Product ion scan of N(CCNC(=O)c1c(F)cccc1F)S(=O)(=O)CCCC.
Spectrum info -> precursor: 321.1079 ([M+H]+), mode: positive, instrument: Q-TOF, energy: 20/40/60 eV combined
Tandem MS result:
Tall [30-100%]: 141.0154 [C7H3F2O+], 184.0580
Medium [5-30%]: 113.0204 [C6H3F2+], 164.0749 [C6H14NO2S+], 247.0353 [C9H9F2N2O2S+], 321.1088 [C13H19F2N2O3S+]
Ion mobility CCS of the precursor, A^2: 167.6
